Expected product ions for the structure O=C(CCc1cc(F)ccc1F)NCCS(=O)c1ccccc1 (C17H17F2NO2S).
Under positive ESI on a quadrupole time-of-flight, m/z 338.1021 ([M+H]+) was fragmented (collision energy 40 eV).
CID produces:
85.0535 3
101.0396 2
121.0460 9
127.0363 17
141.0519 57
168.0628 4
212.0887 100
CCS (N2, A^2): 170.5
